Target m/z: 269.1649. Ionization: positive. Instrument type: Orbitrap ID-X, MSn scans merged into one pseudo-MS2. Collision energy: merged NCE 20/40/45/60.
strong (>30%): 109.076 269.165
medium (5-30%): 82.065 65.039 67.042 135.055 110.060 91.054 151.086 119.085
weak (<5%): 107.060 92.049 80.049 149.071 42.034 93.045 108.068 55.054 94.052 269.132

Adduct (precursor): [M+H]+
MONOISOTOPIC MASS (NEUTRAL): 268.1576
Assigned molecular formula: C17H20N2O
Compound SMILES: Cc1ccncc1NC(=O)CC(C)(C)c1ccccc1
